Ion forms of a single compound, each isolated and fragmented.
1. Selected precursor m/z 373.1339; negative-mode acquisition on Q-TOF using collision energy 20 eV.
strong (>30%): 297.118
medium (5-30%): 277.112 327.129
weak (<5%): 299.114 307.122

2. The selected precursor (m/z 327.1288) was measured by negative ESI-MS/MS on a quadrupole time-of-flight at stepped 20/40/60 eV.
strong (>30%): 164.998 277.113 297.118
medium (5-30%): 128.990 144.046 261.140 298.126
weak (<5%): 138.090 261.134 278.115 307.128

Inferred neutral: 328.1357 from 373.1339 as [M+HCOO]-; 328.1361 from 327.1288 as [M-H]-
FORMULA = C16H22ClFN2O2
FRAGMENTS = from the [M+HCOO]- precursor, 327.129 C16H21ClFN2O2-, 297.118 C15H19ClFN2O-
SMILES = CN1CCC(CC(=O)NC(CO)c2cccc(Cl)c2F)CC1
